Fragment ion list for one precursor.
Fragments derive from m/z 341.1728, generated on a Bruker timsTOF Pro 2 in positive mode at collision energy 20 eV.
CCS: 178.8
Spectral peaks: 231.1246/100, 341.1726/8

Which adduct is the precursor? [M+H]+
Which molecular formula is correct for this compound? C17H20N6O2
Structural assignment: CC1OCCN(Cc2cn3cccnc3n2)C1c1nc(C2CC2)no1
